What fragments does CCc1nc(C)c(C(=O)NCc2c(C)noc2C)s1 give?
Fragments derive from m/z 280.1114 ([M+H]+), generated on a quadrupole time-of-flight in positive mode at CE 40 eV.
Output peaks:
```
(171.059 100)
(156.035 7)
(154.032 52)
(153.048 4)
(128.053 83)
(126.037 13)
(113.030 45)
(110.060 5)
(100.022 5)
(73.011 11)
(70.996 11)
(68.050 5)
```
